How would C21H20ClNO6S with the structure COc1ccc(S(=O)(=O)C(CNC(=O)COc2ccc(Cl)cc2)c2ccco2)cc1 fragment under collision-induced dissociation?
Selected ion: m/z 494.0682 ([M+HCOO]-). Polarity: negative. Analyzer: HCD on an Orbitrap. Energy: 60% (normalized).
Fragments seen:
44.9979 ... 180
63.9622 ... 43
126.0117 ... 624
126.9957 ... 94
155.9888 ... 28
171.0124 ... 1000
184.0173 ... 48
